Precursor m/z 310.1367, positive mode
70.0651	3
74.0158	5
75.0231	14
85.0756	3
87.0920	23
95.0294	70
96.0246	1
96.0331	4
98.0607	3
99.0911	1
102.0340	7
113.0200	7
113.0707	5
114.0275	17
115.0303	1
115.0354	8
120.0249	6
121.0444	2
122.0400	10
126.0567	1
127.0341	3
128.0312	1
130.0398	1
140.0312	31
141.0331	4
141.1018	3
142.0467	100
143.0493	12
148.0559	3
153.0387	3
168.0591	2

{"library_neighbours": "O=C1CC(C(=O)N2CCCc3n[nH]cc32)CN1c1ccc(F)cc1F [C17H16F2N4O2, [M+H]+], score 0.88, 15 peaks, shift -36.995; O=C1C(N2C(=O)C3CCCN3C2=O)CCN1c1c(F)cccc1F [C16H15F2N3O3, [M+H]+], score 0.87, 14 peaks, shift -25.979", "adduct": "[M+H]+", "candidate_formulas": "C16H21FNO2P (+0.1 ppm), C15H17F2N3O2 (+1.7 ppm), C12H24ClN3O2S (+5.3 ppm), C11H24N3O3PS (+5.9 ppm), C9H20ClN7O3 (-7.1 ppm); 31 CHNOPSFCl formulas within 10 ppm", "formula": "C15H17F2N3O2", "fragments": "142.0467 C7H6F2N+, 140.0312 C7H4F2N+, 122.0400 C7H5FN+, 115.0354 C6H5F2+, 114.0275 C6H4F2+, 95.0294 C6H4F+, 87.0920 C4H11N2+, 75.0231 C6H3+", "smiles": "O=C(C1CC(=O)N(c2ccc(F)cc2F)C1)N1CCNCC1", "instrument": "Bruker timsTOF Pro 2", "collision_energy": "60 eV", "ccs": "169.1"}
